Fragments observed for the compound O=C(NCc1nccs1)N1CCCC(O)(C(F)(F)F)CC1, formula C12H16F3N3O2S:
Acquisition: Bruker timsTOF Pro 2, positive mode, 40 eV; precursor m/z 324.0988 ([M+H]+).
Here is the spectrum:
88.0401=5.2
98.0064=100.0 [C4H4NS+]
109.0458=5.1 [C4H7F2O+]
126.0724=2.4
129.0515=10.1 [C7H7F2+]
141.0123=33.0
146.0784=9.0 [C7H10F2N+]
149.0578=9.2 [C7H8F3+]
166.0848=24.2 [C7H11F3N+]
184.0953=43.6 [C7H13F3NO+]
192.0635=2.7 [C8H9F3NO+]
210.0747=7.0
